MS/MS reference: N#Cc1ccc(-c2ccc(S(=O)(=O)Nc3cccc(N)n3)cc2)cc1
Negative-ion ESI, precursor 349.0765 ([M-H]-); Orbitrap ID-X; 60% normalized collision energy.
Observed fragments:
* 243.0924 -> 4.5
* 218.0719 -> 2.7
* 194.0607 -> 8.2
* 193.0767 -> 67.1
* 178.0658 -> 3.4
* 108.0564 -> 7.1 = C5H6N3-
* 91.0297 -> 100.0 = C5H3N2-
* 50.0032 -> 21.6
